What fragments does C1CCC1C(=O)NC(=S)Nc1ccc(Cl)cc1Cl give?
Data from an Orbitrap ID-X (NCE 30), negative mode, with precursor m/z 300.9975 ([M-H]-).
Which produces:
DOMINANT, above 30% of base peak: 98.0604
INTERMEDIATE, 5-30%: 57.9751; 159.9717; 184.9669; 201.9280
MINOR, below 5%: 41.9980; 115.0217; 182.9777; 242.0141; 265.0196
